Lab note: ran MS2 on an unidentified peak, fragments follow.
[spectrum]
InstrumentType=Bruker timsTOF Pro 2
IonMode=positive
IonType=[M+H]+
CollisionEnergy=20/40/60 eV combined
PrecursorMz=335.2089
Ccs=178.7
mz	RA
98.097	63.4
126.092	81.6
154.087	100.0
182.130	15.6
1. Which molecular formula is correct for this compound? C17H26N4O3
2. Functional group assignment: amide; lactam; piperidine
3. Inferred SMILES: CCc1nc(C2CCCN(C(=O)CN3CCCCCC3=O)C2)no1
